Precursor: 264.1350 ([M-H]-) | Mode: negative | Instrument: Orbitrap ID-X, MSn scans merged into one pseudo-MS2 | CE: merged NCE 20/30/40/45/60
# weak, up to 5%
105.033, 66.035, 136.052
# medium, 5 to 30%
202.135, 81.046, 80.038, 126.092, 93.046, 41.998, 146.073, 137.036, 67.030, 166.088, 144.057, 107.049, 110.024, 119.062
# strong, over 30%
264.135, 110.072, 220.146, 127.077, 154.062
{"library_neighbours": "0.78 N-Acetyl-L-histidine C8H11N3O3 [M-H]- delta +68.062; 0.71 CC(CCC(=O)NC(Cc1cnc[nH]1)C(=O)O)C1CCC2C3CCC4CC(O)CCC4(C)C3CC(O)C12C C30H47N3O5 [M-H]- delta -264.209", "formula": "C13H19N3O3", "precursor_ion": "C13H18N3O3-", "fragments": "220.146 C12H18N3O-; 202.135 C12H16N3-; 154.062 C6H8N3O2-; 126.092 C7H12NO-; 110.072 C5H8N3-; 93.046 C5H5N2-; 81.046 C4H5N2-; 80.038 C4H4N2-", "neutral_losses": "CO2 (carbon dioxide) to 220.146", "groups": "carboxylic acid; amide; imidazole", "smiles": "C1(C(=O)NC(Cc2cnc[nH]2)C(=O)O)CC(C)(C)C1"}
